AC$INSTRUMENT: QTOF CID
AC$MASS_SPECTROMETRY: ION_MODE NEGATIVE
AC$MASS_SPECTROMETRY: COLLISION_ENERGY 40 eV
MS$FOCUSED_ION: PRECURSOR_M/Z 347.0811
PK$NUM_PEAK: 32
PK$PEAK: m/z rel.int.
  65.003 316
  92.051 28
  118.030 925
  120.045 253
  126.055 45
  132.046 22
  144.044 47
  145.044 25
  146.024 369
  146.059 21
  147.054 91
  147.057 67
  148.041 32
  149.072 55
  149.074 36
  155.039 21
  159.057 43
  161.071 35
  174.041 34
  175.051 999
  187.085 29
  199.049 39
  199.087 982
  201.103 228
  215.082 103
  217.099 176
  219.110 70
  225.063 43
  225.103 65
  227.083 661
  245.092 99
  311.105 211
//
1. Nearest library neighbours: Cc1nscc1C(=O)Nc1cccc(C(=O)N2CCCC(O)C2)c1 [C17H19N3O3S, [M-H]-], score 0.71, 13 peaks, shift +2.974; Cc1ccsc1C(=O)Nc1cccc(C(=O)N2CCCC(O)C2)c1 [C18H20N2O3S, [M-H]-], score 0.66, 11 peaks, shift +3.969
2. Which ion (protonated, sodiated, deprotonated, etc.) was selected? [M-H]-
3. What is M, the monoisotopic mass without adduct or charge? 348.0877
4. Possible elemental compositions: C18H12F4N2O (-0.6 ppm), C17H23Cl2FS (+0.6 ppm), C17H17ClN2O4 (+2.0 ppm); 109 CHNOPSFCl formulas within 10 ppm
5. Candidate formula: C17H17ClN2O4
6. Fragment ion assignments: 199.087 C12H11N2O-, 175.051 C9H7N2O2-, 118.030 C7H4NO-
7. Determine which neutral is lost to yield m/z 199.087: C5H5ClO3
8. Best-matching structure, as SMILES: O=C(Nc1cccc(C(=O)N2CCCC(O)C2)c1)c1ccc(Cl)o1
9. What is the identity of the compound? 5-chloro-N-[3-(3-hydroxypiperidine-1-carbonyl)phenyl]furan-2-carboxamide
